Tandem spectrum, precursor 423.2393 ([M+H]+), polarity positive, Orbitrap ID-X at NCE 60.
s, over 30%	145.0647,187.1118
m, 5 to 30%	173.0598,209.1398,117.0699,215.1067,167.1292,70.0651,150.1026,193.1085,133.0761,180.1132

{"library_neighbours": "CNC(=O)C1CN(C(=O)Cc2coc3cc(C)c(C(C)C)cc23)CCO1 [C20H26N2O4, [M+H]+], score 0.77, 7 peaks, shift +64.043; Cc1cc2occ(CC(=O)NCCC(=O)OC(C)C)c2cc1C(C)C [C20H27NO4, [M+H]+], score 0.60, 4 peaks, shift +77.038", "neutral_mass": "422.2318", "formula": "C24H30N4O3", "smiles": "CC(=O)Nc1cn[nH]c1C1CCCN(C(=O)Cc2coc3cc(C)c(C(C)C)cc23)C1"}
